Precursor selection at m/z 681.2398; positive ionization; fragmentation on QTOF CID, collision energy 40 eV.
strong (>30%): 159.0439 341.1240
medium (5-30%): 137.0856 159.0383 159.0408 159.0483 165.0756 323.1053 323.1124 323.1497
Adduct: [2M+H]+
Formula: C17H16N4O4
Name: 3-methyl-7-(3-methyl-1-benzofuran-2-carbonyl)-5H,6H,7H,8H-[1,2,4]triazolo[4,3-a]pyrazine-6-carboxylic acid
Smiles: O=C(O)C1Cn2c(C)nnc2CN1C(=O)c1oc2ccccc2c1C
